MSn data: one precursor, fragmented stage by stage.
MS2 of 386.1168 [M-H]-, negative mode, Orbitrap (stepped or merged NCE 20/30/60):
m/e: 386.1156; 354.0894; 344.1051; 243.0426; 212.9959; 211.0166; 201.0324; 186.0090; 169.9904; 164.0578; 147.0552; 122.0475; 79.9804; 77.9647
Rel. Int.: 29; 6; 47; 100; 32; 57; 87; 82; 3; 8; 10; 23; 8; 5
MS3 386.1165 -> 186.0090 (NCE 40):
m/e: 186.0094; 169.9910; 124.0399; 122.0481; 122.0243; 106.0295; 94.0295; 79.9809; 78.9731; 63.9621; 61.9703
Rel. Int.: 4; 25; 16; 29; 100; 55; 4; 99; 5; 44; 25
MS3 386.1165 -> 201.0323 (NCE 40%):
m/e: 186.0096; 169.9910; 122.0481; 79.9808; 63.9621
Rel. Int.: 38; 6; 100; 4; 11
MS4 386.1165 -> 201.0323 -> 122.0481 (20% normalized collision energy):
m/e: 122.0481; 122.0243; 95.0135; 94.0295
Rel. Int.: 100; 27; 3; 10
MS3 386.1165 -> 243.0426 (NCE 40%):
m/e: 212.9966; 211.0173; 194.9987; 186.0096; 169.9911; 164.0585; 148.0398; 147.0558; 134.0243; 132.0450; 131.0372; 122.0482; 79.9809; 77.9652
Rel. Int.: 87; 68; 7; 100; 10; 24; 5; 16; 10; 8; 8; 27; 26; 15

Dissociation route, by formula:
C19H20N3O4S- -(C12H11NO)-> C7H9N2O3S-
{"formula": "C19H21N3O4S", "smiles": "C(C)(=O)Nc1cc(S(=O)(=O)NCCc2c[nH]c3ccccc23)ccc1OC"}
